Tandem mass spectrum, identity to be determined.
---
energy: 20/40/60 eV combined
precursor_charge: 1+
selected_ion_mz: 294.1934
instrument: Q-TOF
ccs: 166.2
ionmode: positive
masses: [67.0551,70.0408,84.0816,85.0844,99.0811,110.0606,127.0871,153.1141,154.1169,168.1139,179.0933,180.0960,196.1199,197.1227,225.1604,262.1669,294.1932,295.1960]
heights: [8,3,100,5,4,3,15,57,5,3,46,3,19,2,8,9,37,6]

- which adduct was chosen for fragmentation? [M+H]+
- Neutral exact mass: 293.1852
- Write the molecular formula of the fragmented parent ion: C14H24N5O2+
- Which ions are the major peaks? 179.0933 C8H11N4O+; 153.1141 C7H13N4+; 84.0816 C5H10N+
- Assign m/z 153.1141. C7H13N4+
- Which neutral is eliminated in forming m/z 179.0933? C6H13NO
- List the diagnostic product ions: 84.0816 = tetrahydropyridinium (piperidine type)
- Give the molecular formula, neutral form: C14H23N5O2
- Unsaturation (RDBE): 6
- What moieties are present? methoxy, urea, piperidine
- What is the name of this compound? N-(1-cyclopropyl-2-methoxyethyl)-3-(1H-1,2,4-triazol-1-yl)piperidine-1-carboxamide
- Structure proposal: COCC(NC(=O)N1CCCC(n2cncn2)C1)C1CC1
